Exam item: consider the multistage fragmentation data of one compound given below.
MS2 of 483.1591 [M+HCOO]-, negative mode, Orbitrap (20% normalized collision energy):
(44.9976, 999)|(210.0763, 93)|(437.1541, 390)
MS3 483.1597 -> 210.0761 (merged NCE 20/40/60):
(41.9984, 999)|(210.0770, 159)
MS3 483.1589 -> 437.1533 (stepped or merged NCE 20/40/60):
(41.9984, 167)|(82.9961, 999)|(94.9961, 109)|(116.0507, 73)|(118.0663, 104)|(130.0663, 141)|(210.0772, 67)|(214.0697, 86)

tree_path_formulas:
C25H27N2O6S- -(C15H15NO2S)-> C10H12NO4-
C25H27N2O6S- -(CH2O2)-> C24H25N2O4S-
Q: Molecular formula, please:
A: C24H26N2O4S
Q: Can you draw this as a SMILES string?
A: COc1cc(C(=O)NCC(c2cccs2)N2CCc3ccccc32)cc(OC)c1OC
